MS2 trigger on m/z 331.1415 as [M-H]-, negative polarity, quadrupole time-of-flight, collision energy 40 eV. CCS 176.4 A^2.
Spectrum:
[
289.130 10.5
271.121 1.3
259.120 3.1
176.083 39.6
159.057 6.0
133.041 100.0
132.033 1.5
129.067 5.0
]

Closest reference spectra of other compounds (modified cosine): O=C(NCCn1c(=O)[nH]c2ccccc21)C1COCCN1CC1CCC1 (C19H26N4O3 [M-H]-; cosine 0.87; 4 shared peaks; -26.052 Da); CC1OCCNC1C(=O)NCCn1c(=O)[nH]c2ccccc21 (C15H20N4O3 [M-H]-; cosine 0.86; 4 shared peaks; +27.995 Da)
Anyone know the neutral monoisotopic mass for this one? 332.1485
Provide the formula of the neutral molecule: C16H20N4O4
Which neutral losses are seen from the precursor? C2H2O (ketene) to 289.130
Structure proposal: CC(=O)N1CCOCC1C(=O)NCCn1c(=O)[nH]c2ccccc21
